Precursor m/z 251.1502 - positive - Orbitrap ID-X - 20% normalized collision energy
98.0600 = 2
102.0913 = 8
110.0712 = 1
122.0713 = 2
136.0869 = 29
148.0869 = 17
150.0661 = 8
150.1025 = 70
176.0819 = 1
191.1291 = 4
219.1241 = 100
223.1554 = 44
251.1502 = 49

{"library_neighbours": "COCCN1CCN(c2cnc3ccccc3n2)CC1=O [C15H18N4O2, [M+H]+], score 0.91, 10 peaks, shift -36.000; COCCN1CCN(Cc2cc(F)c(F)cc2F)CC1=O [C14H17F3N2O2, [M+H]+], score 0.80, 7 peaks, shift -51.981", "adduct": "[M+H]+", "neutral_mass": "250.1430", "formula": "C12H18N4O2", "precursor_ion": "C12H19N4O2+", "neutral_losses": "CO (carbon monoxide) to 223.1554, CH4O (methanol) to 219.1241", "groups": "lactam, methoxy, piperazine, pyrimidine", "smiles": "COCCN1CCN(c2nccc(C)n2)CC1=O"}
